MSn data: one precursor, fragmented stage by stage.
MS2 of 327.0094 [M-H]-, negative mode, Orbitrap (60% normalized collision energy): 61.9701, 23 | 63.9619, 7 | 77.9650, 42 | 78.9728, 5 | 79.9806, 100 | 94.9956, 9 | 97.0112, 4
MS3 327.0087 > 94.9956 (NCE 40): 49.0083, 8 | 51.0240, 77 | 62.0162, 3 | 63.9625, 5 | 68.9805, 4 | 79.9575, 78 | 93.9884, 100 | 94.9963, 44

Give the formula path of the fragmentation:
C10H10F3N2O3S2- -(C5H7F3N2O3S)-> C5H3S-
Formula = C10H11F3N2O3S2
Smiles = c1cc(CC(=O)NC2(C(F)(F)F)CC2)sc1S(N)(=O)=O
